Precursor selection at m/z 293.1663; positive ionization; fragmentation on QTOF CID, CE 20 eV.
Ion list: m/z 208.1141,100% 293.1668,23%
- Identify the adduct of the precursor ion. [M+H]+
- Formula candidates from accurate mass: C16H21FN2O2 (+1.1 ppm), C11H22ClFN6 (+4.0 ppm), C14H20F4N2 (+9.5 ppm); 14 CHNOPSFCl formulas within 10 ppm
- MolecularFormula: C16H21FN2O2
- Peak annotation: 208.1141 C12H15FNO+
- Structure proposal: C(COc1cccc(F)c1)N1CCCC1C(=O)NC1CC1
